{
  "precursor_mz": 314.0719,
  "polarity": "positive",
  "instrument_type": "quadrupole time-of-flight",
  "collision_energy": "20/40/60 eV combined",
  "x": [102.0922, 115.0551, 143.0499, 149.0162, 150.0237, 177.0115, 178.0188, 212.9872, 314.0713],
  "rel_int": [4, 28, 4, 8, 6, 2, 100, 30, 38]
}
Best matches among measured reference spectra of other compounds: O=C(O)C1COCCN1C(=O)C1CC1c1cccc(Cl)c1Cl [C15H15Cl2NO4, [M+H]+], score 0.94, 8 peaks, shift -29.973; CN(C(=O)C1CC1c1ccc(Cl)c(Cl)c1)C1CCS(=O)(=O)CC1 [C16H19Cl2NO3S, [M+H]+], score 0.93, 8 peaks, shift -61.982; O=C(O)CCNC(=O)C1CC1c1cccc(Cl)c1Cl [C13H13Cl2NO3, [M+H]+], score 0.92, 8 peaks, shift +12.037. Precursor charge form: [M+H]+. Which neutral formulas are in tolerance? C15H17Cl2NO2 (+3.2 ppm), C7H14F3NO9 (+8.2 ppm), C11H7N9O3 (-8.2 ppm), C9H11F4N5OS (+8.2 ppm); 65 CHNOPSFCl formulas within 10 ppm. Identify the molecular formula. C15H17Cl2NO2. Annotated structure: O=C(NCC1CCOC1)C1CC1c1cccc(Cl)c1Cl.
